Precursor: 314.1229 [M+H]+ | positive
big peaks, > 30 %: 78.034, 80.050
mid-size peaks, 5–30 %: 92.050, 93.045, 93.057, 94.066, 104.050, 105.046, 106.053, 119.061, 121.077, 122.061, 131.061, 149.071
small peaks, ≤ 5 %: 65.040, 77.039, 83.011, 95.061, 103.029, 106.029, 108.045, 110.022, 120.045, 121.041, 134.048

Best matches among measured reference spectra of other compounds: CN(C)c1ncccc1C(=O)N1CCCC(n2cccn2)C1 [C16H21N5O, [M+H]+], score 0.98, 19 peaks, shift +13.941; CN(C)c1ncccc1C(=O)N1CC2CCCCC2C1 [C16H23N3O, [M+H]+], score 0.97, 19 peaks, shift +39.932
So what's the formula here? C13H14F3N5O
Assign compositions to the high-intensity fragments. 149.071 C8H9N2O+, 121.077 C7H9N2+, 104.050 C7H6N+, 93.045 C5H5N2+, 78.034 C5H4N+
Translate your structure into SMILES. O=C(Nc1cnn(CC(F)(F)F)c1)c1cccnc1N(C)C
Which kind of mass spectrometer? Bruker timsTOF Pro 2
CE: 60 eV
CCS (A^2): 173.8
